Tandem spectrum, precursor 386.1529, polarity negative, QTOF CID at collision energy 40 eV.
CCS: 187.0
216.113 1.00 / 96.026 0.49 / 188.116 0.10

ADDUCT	[M+HCOO]-
FORMULA	C19H20FN3O2
GROUPS	amide; benzene ring; pyridine; piperidine; aryl fluoride
NAME	N-{[1-(3-fluoropyridine-4-carbonyl)piperidin-2-yl]methyl}benzamide
SMILES	O=C(NCC1CCCCN1C(=O)c1ccncc1F)c1ccccc1
